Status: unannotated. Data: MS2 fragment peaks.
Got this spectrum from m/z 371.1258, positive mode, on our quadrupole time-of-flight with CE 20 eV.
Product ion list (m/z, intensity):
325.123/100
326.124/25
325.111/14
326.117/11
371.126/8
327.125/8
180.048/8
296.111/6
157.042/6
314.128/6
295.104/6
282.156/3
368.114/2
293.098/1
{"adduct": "[M+H]+", "precursor_ion": "C16H23N2O6S+", "neutral_losses": "CH2O2 (formic acid (or H2O + CO)) to 325.123", "formula": "C16H22N2O6S", "rdbe": "7", "smiles": "COCC1(C(=O)O)CCCN1S(=O)(=O)c1ccc(C)c(NC(C)=O)c1"}
